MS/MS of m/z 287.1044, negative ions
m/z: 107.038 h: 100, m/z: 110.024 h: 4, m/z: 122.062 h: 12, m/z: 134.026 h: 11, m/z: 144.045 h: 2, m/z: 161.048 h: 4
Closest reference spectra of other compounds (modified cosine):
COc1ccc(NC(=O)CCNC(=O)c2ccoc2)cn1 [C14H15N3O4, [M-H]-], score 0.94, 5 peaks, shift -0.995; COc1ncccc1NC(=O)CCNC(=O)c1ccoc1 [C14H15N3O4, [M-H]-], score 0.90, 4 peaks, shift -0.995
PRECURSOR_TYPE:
[M-H]-
Which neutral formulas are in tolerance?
C15H16N2O4 (+2.3 ppm), C10H17ClN6O2 (+5.3 ppm), C8H13FN8O3 (+7.7 ppm); 38 CHNOPSFCl formulas within 10 ppm
Composition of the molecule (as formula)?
C15H16N2O4
Report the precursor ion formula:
C15H15N2O4-
Write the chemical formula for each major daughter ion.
161.048 C9H7NO2-, 134.026 C7H4NO2-, 122.062 C7H8NO-, 110.024 C5H4NO2-, 107.038 C6H5NO-
Proposed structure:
C(CNC(=O)c1ccoc1)C(=O)Nc1ccccc1OC
Which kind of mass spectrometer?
Bruker timsTOF Pro 2
Which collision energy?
40 eV
Collision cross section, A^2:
166.3
